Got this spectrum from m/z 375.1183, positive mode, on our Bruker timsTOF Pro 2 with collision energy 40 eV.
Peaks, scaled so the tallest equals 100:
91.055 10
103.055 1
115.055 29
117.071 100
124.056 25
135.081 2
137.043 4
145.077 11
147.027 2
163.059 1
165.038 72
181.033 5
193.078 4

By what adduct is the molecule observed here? [M+H]+
Which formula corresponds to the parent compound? C19H19FN2O3S
Substructures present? lactam; sulfonamide; benzene ring; aryl fluoride
Proposed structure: O=C1C(NS(=O)(=O)c2ccc3c(c2)CCC3)CCN1c1ccccc1F
Compound: N-[1-(2-fluorophenyl)-2-oxopyrrolidin-3-yl]-2,3-dihydro-1H-indene-5-sulfonamide
